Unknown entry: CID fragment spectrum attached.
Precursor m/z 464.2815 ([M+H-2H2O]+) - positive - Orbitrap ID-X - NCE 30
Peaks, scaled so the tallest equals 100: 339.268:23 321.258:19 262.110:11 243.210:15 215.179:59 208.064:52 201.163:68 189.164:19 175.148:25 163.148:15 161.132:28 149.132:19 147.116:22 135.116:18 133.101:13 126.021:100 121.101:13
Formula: C26H45NO6S
Class: Steroids and steroid derivatives / Bile acids, alcohols and derivatives
Np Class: Terpenoids / Steroids / Cholane steroids
Smiles: CC(CCC(=O)NCCS(=O)(=O)O)C1CCC2C3C(O)CC4CC(O)CCC4(C)C3CCC12C
